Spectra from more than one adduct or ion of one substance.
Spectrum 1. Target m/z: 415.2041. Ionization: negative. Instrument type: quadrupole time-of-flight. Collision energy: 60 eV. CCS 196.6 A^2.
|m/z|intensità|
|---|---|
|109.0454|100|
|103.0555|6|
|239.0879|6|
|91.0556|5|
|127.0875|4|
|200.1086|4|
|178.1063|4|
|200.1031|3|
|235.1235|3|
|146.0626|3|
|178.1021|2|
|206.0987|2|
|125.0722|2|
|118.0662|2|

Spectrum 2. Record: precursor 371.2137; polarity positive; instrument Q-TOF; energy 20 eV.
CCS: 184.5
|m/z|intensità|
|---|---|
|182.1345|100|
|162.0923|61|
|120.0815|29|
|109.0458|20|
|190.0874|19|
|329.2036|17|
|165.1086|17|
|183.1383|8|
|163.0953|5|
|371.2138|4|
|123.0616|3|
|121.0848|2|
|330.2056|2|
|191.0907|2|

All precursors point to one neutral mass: 370.2059 from 415.2041 as [M+HCOO]-, 370.2064 from 371.2137 as [M+H]+.
Formula: C22H27FN2O2
Fragments: from the [M+HCOO]- precursor, 200.1086 C13H14NO-, 109.0454 C7H6F-, 103.0555 C8H7-, 91.0556 C7H7-
Smiles: N(C(=O)C(Cc1ccccc1)NC(C)=O)C(Cc1ccc(F)cc1)C(C)C
